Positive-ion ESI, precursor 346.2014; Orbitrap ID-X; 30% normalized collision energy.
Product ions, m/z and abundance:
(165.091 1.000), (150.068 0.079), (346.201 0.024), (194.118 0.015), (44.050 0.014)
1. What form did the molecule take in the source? [M+H]+
2. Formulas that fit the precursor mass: C20H27NO4 (+0.3 ppm), C15H30F3NO2S (-2.4 ppm), C15H27F4NO3 (+4.1 ppm), C21H28FNS (+4.3 ppm), C10H28FN7O3S (-5.0 ppm); 16 CHNOPSFCl formulas within 5 ppm
3. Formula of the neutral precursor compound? C20H27NO4
4. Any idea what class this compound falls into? Methoxybenzenes
5. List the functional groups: alcohol; methoxy; secondary amine; benzene ring
6. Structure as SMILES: COc1ccc(CCNCC(O)COc2cccc(C)c2)cc1OC
7. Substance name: Bevantolol
